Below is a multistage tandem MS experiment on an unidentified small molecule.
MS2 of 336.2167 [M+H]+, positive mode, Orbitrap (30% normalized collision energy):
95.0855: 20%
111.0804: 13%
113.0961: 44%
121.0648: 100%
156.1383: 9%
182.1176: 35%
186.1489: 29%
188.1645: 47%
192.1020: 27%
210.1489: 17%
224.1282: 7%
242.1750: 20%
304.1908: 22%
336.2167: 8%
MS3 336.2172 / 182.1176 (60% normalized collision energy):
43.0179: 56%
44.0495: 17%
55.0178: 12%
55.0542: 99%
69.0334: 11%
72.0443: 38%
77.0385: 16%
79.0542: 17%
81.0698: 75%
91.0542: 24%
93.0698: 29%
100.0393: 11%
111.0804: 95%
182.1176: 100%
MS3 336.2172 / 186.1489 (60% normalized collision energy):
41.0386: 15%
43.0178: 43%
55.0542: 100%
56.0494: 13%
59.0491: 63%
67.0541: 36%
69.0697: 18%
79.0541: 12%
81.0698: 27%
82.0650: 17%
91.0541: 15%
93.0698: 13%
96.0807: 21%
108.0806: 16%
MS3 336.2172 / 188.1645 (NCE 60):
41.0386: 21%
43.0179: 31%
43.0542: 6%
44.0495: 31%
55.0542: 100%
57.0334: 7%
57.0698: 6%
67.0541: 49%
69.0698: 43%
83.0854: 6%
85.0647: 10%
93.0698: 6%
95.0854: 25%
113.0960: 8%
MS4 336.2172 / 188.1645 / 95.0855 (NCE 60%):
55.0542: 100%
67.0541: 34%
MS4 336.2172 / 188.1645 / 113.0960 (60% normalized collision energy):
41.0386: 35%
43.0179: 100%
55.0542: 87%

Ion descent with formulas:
C19H30NO4+, minus C9H14O2 gives C10H16NO2+
C19H30NO4+, minus C9H10O2 gives C10H20NO2+
C19H30NO4+, minus C9H8O2 gives C10H22NO2+, minus C3H11NO2 gives C7H11+
C19H30NO4+, minus C9H8O2 gives C10H22NO2+, minus C3H9NO gives C7H13O+
1. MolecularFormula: C19H29NO4
2. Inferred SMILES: COCCN(CC1(C)CCOCC1)C(=O)C(C)Oc1ccccc1
